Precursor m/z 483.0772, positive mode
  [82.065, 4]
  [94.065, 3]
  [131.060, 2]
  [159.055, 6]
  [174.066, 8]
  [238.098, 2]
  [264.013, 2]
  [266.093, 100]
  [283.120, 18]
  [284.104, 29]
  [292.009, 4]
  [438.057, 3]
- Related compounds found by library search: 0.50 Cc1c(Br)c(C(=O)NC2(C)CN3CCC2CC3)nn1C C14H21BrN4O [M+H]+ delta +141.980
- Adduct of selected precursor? [M+H]+
- Deduce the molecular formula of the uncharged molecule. C21H19BrN6O3
- Precursor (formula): C21H20BrN6O3+
- What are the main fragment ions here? 283.120 C15H15N4O2+; 266.093 C15H12N3O2+; 174.066 C9H8N3O+
- Common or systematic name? Complement factor D-IN-1
- Proposed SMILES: NC(=O)c1nn(CC(=O)N2C(C(=O)Nc3cccc(Br)n3)CC3CC32)c2ccccc12
- Which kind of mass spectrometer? Orbitrap ID-X
- CE: NCE 30
